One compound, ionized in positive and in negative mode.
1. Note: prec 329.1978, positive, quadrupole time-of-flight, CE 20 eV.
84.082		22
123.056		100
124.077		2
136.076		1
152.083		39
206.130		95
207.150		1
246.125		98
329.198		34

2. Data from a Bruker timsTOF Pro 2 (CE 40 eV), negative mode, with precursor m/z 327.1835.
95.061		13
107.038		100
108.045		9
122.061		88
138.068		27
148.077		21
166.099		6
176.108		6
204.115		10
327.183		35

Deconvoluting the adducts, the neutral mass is 328.1905 from 329.1978 as [M+H]+, 328.1908 from 327.1835 as [M-H]-.
Formula: C18H24N4O2
Fragments: from the [M+H]+ precursor, 206.130 C11H16N3O+, 152.083 C7H10N3O+, 123.056 C6H7N2O+, 84.082 C5H10N+
Smiles: COc1cccc(NC2CCN(C(=O)c3n[nH]c(C)c3C)CC2)c1
